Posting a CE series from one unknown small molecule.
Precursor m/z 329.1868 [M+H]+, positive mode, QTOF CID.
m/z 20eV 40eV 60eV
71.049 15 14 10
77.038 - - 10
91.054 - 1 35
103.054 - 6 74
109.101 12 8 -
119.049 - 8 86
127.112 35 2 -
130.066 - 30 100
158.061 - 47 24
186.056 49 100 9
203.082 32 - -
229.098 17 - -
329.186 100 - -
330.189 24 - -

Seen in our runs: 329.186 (C19H25N2O3+) tops the low-energy scan, 130.066 (C9H8N+) tops the high-energy scan.
fragments	229.098 C13H13N2O2+; 203.082 C11H11N2O2+; 186.056 C11H8NO2+; 158.061 C10H8NO+; 130.066 C9H8N+; 127.112 C8H15O+; 109.101 C8H13+; 91.054 C7H7+
formula	C19H24N2O3
smiles	Cc1ccc(-c2ocnc2C(=O)NC(C)CCC2CCCO2)cc1
name	5-(4-methylphenyl)-N-[4-(oxolan-2-yl)butan-2-yl]-1,3-oxazole-4-carboxamide
